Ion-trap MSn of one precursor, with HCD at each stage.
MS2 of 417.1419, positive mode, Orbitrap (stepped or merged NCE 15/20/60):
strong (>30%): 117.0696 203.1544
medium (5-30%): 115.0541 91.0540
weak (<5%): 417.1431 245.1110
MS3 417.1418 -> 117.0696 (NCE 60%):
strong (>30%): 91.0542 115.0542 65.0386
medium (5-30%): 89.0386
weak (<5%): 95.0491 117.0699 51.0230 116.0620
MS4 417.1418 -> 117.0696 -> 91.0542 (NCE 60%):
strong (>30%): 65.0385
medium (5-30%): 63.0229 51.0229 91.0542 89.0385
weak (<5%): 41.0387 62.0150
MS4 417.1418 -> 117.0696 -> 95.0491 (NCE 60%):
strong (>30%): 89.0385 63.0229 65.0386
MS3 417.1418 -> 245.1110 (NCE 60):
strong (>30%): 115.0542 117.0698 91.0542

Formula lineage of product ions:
C20H25N4O2S2+ -(C11H16N4O2S2)-> C9H9+ -(C2H2)-> C7H7+
C20H25N4O2S2+ -(C6H8N2O2S)-> C14H17N2S+
1. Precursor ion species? [M+H]+
2. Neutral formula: C20H24N4O2S2
3. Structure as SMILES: NS(=O)(=O)c1ccc(NC(=S)N2CCN(CC=Cc3ccccc3)CC2)cc1
